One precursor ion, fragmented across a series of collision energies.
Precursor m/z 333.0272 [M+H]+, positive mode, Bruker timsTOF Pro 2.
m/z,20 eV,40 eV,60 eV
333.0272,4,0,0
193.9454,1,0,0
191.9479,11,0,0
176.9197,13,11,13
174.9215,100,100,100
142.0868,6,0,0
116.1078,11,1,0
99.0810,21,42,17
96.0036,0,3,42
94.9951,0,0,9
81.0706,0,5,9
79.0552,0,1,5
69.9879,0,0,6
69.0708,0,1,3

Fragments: 191.9479 C5H7BrNS+; 174.9215 C5H4BrS+; 116.1078 C6H14NO+; 99.0810 C6H11O+; 96.0036 C5H4S+
Formula: C12H17BrN2O2S
Smiles: O=C(NCc1cc(Br)cs1)NCC1CCOCC1
